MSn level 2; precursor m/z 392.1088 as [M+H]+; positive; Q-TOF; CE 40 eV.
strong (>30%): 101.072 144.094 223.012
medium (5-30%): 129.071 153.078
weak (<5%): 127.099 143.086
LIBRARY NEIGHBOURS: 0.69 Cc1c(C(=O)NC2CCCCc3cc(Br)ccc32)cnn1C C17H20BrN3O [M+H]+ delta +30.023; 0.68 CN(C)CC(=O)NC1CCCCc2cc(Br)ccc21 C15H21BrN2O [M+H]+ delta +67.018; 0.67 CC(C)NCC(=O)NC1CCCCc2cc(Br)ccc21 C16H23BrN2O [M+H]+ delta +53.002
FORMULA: C17H22BrN5O
RDBE: 9
SMILES: CC(Cn1cncn1)NC(=O)NC1CCCCc2cc(Br)ccc21
